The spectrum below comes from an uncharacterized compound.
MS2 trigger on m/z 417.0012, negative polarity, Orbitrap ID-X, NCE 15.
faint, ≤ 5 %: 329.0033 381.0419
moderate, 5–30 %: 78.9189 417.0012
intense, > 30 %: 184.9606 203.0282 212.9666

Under [M-H]-, neutral M equals 417.0012 + 1.0073 = 418.0085 Da.
The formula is C17H15BrN4O2S (-3.4 ppm, RDBE 12).
So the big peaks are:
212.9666 C7H6BrN2O-, loss of C10H8N2OS
203.0282 C10H7N2OS-, loss of C7H7BrN2O
78.9189 Br-, loss of C17H14N4O2S; bromide
Each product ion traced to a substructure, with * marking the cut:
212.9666 *NN=Cc1cc(Br)ccc1O
203.0282 *C(=O)C(C)Sc1nc2ccccc2[nH]1
Best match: KH7 (C17H15BrN4O2S), SMILES CC(Sc1nc2ccccc2[nH]1)C(=O)NN=Cc1cc(Br)ccc1O
